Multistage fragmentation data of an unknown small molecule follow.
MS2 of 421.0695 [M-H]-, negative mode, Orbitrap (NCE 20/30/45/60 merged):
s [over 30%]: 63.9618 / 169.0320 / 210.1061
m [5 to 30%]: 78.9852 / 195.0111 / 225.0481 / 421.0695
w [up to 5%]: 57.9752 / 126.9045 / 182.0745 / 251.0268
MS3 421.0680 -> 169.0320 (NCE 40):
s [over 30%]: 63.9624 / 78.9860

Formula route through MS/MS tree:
C18H22BrN4OS- -(C12H15BrN)-> C6H7N3OS-
What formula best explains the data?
C18H23BrN4OS
Which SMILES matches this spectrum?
CCn1c(SCC(=O)Nc2ccc(Br)cc2)nnc1C1CCCCC1
